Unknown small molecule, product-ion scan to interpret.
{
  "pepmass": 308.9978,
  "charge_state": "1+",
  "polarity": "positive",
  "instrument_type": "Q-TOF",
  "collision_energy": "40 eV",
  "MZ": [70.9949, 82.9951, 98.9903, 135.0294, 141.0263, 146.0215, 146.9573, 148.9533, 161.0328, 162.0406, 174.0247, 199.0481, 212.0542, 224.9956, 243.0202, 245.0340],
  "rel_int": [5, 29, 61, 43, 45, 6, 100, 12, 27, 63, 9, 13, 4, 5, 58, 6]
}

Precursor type [M+H]+; M(neutral) = 308.9978 - 1.0073 = 307.9905 Da.
Neutral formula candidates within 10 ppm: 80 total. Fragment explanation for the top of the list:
C11H11F2O2PS2 -0.3 ppm, 100%
C10H7F3N2O2S2 +1.4 ppm, 100%
C7H9ClN6O2S2 -3.8 ppm, 98%
C8H12F3O3PS2 -4.0 ppm, 98%
Same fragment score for C10H7F3N2O2S2 and C11H11F2O2PS2; reported formula C10H7F3N2O2S2 (error +1.4 ppm, RDBE 7).
Main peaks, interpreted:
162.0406 C6H5F3N2+, loss of C4H3O2S2
161.0328 C6H4F3N2+, loss of C4H4O2S2
146.9573 C4H3O2S2+, loss of C6H5F3N2
141.0263 C6H3F2N2+, loss of C4H5FO2S2
82.9951 C4H3S+, loss of C6H5F3N2O2S
Output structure O=S(=O)(Nc1cc(C(F)(F)F)ccn1)c1cccs1, formula C10H7F3N2O2S2.
